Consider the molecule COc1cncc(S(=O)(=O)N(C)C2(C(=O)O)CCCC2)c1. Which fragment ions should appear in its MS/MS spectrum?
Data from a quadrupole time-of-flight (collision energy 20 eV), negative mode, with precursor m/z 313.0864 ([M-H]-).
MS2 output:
172.0071 <999>;
201.0335 <875>;
313.0858 <319>;
108.0451 <79>
